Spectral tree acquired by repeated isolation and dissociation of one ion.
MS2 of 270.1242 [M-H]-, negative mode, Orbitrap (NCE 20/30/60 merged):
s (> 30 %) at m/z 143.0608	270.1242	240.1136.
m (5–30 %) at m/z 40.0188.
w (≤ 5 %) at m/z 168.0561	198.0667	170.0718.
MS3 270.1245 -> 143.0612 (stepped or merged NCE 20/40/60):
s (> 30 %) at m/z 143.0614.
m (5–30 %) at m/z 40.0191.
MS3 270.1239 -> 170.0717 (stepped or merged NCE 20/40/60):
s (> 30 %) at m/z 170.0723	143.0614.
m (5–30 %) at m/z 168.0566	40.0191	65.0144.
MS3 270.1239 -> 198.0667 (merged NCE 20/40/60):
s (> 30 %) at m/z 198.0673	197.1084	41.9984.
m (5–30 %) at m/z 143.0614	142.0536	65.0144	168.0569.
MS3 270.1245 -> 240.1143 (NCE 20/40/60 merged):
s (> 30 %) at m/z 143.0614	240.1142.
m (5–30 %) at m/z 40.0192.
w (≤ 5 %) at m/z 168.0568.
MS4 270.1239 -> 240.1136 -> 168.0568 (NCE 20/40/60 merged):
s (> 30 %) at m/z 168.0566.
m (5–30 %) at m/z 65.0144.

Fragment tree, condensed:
C15H16N3O2- -(C6H9NO2)-> C9H7N2-
C15H16N3O2- -(C5H8O2)-> C10H8N3-
C15H16N3O2- -(C4H8O)-> C11H8N3O-
C15H16N3O2- -(CH2O)-> C14H14N3O- -(C4H8O)-> C10H6N3-
Suggest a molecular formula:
C15H17N3O2
Best-matching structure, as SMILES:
CC1(CNC(=O)c2cnc(-c3ccccc3)[nH]2)COC1
